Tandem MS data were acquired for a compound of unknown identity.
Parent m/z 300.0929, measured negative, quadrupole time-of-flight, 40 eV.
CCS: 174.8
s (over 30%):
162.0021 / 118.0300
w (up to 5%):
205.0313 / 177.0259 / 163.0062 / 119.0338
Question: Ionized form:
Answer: [M-H]-
Question: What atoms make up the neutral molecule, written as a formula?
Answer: C14H15N5OS
Question: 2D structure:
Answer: COc1ccc(-c2nnc(SCc3nccn3C)[nH]2)cc1
